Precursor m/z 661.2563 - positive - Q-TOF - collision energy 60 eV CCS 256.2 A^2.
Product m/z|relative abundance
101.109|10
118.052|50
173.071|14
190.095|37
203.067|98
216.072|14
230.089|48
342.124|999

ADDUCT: [2M+Na]+
NEUTRAL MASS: 319.1332
FORMULA: C16H18FN3O3
SMILES: Cn1ccnc1C1OCCC1NC(=O)COc1ccccc1F
